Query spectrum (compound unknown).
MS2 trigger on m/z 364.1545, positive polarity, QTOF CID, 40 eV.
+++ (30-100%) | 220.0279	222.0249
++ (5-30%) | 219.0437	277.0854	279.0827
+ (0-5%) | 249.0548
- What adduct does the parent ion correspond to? [M+H]+
- Monoisotopic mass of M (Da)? 363.1462
- Proposed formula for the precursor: C17H23ClN5O2+
- Top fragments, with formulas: 277.0854 C13H14ClN4O+; 220.0279 C10H7ClN3O+
- Formula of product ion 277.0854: C13H14ClN4O+
- Neutral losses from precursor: C4H9NO (morpholine) to 277.0854
- Empirical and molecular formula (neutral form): C17H22ClN5O2
- double_bond_equivalents: 9
- Which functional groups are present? amide, tertiary amine, benzene ring, morpholine, aryl chloride
- Proposed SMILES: Cc1nn(-c2cccc(Cl)c2)nc1C(=O)NCCCN1CCOCC1
